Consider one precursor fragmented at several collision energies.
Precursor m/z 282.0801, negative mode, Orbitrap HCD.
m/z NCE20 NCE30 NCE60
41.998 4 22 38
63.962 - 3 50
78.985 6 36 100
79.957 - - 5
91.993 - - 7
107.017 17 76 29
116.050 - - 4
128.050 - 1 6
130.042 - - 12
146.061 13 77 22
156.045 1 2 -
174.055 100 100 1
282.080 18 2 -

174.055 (C10H8NO2-) dominates at low energy and 78.985 (CH3O2S-) at high energy.
ADDUCT: [M-H]-
FRAGMENTS: 174.055 C10H8NO2-, 146.061 C9H8NO-, 130.042 C9H6O-, 107.017 C3H7O2S-, 78.985 CH3O2S-, 63.962 O2S-, 41.998 CNO-
FORMULA: C13H17NO4S
SMILES: CC(C(=O)NC1c2ccccc2CC1O)S(C)(=O)=O
NAME: N-[(1S,2R)-2-hydroxy-2,3-dihydro-1H-inden-1-yl]-2-methanesulfonylpropanamide
